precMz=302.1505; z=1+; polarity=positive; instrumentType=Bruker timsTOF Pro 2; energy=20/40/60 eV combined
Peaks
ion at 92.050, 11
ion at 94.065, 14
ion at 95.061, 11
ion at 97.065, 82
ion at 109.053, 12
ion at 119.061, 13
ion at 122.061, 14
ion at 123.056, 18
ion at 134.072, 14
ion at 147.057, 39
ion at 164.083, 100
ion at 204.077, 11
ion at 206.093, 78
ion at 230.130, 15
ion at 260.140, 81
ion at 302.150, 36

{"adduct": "[M+H]+", "formula": "C16H19N3O3", "smiles": "Cc1nc(COc2ccc(NC(=O)C3CC3(C)C)cc2)no1"}
